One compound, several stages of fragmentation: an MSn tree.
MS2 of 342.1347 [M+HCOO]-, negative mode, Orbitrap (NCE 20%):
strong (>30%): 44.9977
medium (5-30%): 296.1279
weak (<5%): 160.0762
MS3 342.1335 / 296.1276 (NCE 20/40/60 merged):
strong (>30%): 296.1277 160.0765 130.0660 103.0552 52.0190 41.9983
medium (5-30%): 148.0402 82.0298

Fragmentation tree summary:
C19H20NO5-, minus CH2O2 gives C18H18NO3-
formula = C18H19NO3
class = Cinnamic acids and derivatives / Cinnamic acid amides
smiles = COc1ccc(C(O)CNC(=O)C=Cc2ccccc2)cc1
name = (-)-aegeline
main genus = Aegle
